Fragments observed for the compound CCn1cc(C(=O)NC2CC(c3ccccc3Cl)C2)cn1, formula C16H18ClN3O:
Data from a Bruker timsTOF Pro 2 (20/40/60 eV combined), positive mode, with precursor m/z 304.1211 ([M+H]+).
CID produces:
ABUNDANT (above 30% of base peak): 115.055,123.056,125.016,128.062,129.070,130.078,140.082,165.047,304.121
LESS ABUNDANT (5-30%): 89.039,95.025,127.055
LOW ABUNDANCE (below 5%): 97.077,99.000,102.047,137.016,150.024
CCS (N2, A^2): 179.2
